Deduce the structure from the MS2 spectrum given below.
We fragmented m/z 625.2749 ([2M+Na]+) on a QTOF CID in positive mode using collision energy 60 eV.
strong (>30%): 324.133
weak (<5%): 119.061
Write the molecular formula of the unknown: C16H19N3O3
Best-matching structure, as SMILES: O=C(NC1CCCNC1=O)c1cccc(NC(=O)C2CC2)c1
Compound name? 3-cyclopropaneamido-N-(2-oxopiperidin-3-yl)benzamide
